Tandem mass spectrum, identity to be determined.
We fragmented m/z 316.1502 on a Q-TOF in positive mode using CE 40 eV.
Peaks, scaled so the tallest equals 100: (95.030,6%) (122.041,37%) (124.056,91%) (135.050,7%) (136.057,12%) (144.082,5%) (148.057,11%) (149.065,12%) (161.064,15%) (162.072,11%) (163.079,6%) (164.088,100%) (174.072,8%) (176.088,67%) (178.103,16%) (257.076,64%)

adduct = [M+H]+
fragments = 257.076 C11H14FN2O2S+; 178.103 C11H13FN+; 176.088 C11H11FN+; 164.088 C10H11FN+; 148.057 C9H7FN+; 136.057 C8H7FN+; 124.056 C7H7FN+; 122.041 C7H5FN+
formula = C14H22FN3O2S
rdbe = 5
smiles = CCCNS(=O)(=O)NCC1CCN(c2ccc(F)cc2)C1
